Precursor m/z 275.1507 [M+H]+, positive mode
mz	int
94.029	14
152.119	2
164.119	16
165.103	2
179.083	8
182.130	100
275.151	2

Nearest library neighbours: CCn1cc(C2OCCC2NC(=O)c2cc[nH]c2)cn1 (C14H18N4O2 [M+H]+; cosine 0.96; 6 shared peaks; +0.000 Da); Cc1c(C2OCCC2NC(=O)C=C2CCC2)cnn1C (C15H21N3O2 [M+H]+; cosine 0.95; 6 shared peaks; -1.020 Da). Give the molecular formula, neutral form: C14H18N4O2. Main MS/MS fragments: 182.130 C9H16N3O+; 164.119 C9H14N3+; 94.029 C5H4NO+. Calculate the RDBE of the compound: 8. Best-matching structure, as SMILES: Cc1c(C2OCCC2NC(=O)c2cc[nH]c2)cnn1C. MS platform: Bruker timsTOF Pro 2. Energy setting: 20 eV. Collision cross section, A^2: 166.7.
